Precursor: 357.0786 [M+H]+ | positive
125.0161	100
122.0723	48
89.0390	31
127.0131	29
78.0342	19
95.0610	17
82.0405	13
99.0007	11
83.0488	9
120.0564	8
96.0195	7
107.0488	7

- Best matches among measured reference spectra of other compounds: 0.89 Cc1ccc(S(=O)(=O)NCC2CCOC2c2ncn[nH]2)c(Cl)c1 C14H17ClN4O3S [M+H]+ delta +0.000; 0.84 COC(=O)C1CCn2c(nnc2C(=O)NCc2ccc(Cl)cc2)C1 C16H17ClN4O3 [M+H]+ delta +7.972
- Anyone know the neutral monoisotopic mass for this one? 356.0710
- Formulas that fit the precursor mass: C14H17ClN4O3S (+0.9 ppm), C13H18F2O7S (-7.9 ppm), C11H21ClN4O3S2 (-8.5 ppm), C10H18ClF4N2O3P (+9.4 ppm); 143 CHNOPSFCl formulas within 10 ppm
- Proposed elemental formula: C14H17ClN4O3S
- Structural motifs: sulfonamide; benzene ring; aryl chloride
- Deduced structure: [nH]1ncnc1C1OCCC1CNS(=O)(=O)c1c(C)cccc1Cl
- MS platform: Bruker timsTOF Pro 2
- CE: 60 eV
- Collision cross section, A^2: 175.2
